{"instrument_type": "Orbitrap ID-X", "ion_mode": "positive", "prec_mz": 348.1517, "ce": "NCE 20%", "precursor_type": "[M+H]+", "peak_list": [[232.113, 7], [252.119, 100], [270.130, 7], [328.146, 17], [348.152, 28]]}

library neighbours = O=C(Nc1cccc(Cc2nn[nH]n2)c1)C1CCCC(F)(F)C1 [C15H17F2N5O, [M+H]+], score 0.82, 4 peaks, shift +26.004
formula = C18H19F2N3O2
precursor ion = C18H20F2N3O2+
rdbe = 10
smiles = C1C(C(=O)Nc2cccc(Cn3cccnc3=O)c2)CCCC1(F)F
